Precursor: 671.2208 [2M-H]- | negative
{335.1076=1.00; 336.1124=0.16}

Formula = C16H20N2O4S
Instrument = Bruker timsTOF Pro 2
Collision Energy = 20 eV
Ccs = 251.9
